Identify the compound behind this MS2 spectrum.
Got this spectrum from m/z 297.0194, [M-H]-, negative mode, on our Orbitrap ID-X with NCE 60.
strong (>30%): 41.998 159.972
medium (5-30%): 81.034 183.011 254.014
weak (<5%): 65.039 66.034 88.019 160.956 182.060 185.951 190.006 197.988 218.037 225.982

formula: C13H12Cl2N2O2
smiles: CC1(C2CC2)NC(=O)N(c2cc(Cl)cc(Cl)c2)C1=O
